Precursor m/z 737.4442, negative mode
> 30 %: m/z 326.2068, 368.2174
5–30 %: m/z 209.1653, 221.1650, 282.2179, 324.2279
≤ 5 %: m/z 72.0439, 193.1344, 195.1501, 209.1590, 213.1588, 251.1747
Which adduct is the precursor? [2M-H]-. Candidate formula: C18H31N3O5. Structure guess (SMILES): CC(=O)N(CC(=O)O)CC1CN(CC(=O)NC2CCC(C)CC2)CCO1. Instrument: Bruker timsTOF Pro 2. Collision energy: 60 eV. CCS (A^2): 265.6.
